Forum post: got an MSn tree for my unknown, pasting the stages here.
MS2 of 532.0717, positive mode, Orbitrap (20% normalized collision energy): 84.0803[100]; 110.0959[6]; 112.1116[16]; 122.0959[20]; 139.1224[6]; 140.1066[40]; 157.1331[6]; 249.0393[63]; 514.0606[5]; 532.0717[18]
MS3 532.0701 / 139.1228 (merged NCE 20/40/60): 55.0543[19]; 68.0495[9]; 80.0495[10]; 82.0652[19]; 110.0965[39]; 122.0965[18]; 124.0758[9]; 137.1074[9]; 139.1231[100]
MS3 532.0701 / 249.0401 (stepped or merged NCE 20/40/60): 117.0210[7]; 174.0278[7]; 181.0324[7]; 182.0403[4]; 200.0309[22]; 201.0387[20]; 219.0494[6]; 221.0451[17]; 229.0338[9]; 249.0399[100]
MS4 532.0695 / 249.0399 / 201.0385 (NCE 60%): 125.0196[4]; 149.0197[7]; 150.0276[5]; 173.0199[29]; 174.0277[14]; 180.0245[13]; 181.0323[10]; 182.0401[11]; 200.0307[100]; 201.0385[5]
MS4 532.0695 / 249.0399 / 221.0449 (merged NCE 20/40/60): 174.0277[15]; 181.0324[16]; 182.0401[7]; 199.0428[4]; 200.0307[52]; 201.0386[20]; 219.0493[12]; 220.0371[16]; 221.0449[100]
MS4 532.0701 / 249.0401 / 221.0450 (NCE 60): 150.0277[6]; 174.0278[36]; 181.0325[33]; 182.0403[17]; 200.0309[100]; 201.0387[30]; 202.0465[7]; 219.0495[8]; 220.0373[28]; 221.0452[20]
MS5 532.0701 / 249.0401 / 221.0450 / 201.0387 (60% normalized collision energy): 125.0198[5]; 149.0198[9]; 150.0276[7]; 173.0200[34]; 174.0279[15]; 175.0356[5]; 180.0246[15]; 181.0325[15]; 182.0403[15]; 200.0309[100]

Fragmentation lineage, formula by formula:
C21H22F3IN3O2+, minus C13H7F3INO2 gives C8H15N2+
C21H22F3IN3O2+, minus C8H16IN2O gives C13H6F3NO+, minus CHFO gives C12H5F2N+
C21H22F3IN3O2+, minus C8H16IN2O gives C13H6F3NO+, minus CO gives C12H6F3N+, minus FH gives C12H5F2N+
{"adduct": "[M+H]+", "formula": "C21H21F3IN3O2", "class": "Benzene and substituted derivatives / Benzoic acids and derivatives", "name": "Cobimetinib", "smiles": "Fc1c(F)ccc(C(=O)N2CC(O)(C3CCCCN3)C2)c1Nc1ccc(I)cc1F"}
